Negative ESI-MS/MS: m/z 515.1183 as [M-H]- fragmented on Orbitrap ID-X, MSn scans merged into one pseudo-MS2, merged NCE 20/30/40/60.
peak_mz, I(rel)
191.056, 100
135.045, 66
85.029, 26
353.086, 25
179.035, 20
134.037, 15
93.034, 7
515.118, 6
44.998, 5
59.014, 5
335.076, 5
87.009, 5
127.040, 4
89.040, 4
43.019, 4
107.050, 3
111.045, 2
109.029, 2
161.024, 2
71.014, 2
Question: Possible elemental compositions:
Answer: C21H32Cl2FO7P (+1.7 ppm), C25H24O12 (-2.3 ppm), C21H20N6O10 (+2.9 ppm); 287 CHNOPSFCl formulas within 5 ppm
Question: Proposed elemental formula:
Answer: C25H24O12
Question: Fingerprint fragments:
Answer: 191.056 = quinate; 179.035 = caffeate; 59.014 = acetate or sugar cross-ring ion
Question: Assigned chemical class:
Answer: Organic oxygen compounds > Organooxygen compounds > Alcohols and polyols
Question: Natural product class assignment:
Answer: Shikimates and Phenylpropanoids > Phenylpropanoids (C6-C3)
Question: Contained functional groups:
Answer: carboxylic acid; ester; phenol; alcohol; benzene ring
Question: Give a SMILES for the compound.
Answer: O=C(C=Cc1ccc(O)c(O)c1)OC1CC(OC(=O)C=Cc2ccc(O)c(O)c2)(C(=O)O)CC(O)C1O
Question: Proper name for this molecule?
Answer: Cynarin
